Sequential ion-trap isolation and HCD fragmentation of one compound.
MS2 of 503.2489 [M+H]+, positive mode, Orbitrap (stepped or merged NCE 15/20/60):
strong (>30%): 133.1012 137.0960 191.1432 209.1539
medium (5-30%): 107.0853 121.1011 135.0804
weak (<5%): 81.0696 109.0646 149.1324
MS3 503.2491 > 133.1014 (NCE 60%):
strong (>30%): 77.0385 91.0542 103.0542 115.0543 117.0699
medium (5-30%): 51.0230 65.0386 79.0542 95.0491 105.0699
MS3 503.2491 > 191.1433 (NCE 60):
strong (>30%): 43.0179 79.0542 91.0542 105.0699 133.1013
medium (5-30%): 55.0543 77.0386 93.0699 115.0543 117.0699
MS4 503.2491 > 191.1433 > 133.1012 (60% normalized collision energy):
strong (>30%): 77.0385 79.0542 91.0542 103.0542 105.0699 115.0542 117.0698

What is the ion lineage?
C24H39O11+ -(C14H26O11)-> C10H13+
C24H39O11+ -(C11H20O10)-> C13H19O+ -(C3H6O)-> C10H13+
{"formula": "C24H38O11", "np_class": "Terpenoids > Apocarotenoids > Megastigmanes", "smiles": "CC1=CC(=O)CC(C)(C)C1C=CC(C)OC1OC(CO)C(O)C(O)C1OC1OCC(O)(CO)C1O", "name": "Salvionoside B"}
